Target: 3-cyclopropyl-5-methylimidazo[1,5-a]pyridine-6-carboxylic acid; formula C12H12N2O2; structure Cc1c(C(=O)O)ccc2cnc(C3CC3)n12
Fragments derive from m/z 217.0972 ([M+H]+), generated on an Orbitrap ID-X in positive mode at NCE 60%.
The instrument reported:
53.0384; 36
67.0540; 17
77.0383; 44
79.0540; 73
80.0492; 100
92.0493; 24
94.0649; 57
95.0490; 84
104.0493; 52
105.0446; 19
122.0600; 33
187.0505; 32
